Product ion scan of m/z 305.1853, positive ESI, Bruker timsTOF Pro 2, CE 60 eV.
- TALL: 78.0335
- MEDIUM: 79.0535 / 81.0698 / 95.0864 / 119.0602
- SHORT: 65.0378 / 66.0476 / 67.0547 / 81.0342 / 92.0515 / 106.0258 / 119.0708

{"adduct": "[M+H]+", "candidate_formulas": "C17H24N2O3 (-2.2 ppm), C10H24N8OS (-4.5 ppm), C15H29O4P (-7.6 ppm), C18H22F2N2 (+9.6 ppm); 15 CHNOPSFCl formulas within 10 ppm", "formula": "C17H24N2O3", "precursor_ion": "C17H25N2O3+", "fragments": "119.0602 C7H7N2+; 95.0864 C7H11+; 81.0698 C6H9+; 81.0342 C5H5O+; 79.0535 C6H7+; 78.0335 C5H4N+; 66.0476 C5H6+; 65.0378 C5H5+", "name": "ethyl 2-[1-(N-methylpyridine-2-amido)cyclohexyl]acetate", "smiles": "CCOC(=O)CC1(N(C)C(=O)c2ccccn2)CCCCC1"}
